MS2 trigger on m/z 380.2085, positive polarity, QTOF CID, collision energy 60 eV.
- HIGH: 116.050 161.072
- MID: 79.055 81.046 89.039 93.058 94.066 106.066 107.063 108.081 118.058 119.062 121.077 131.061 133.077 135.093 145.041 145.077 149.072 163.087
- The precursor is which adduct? [M+H]+
- Theoretical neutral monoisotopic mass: 379.2008
- Formula, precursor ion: C21H26N5O2+
- Key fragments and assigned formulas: 161.072 C9H9N2O+; 135.093 C8H11N2+; 133.077 C8H9N2+; 121.077 C7H9N2+; 116.050 C8H6N+
- Label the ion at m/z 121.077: C7H9N2+
- Precursor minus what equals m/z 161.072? C12H17N3O
- Deduce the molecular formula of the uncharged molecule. C21H25N5O2
- Unsaturation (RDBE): 12
- Predicted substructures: amide; secondary amine; nitrile; benzene ring; morpholine; pyrazole
- Structure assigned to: 4-[({[3-(morpholine-4-carbonyl)-4H,5H,6H,7H-pyrazolo[1,5-a]pyridin-5-yl]methyl}amino)methyl]benzonitrile
- Proposed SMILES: N#Cc1ccc(CNCC2CCn3ncc(C(=O)N4CCOCC4)c3C2)cc1
